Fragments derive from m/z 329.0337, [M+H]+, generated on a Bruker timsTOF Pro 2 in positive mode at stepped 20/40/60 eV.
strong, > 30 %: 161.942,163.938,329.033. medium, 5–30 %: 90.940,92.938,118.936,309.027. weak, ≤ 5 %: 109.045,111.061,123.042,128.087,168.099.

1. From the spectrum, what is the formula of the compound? C11H12ClF3N2O2S
2. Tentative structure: C(C1CCCN(C(=O)c2snc(O)c2Cl)C1)C(F)(F)F
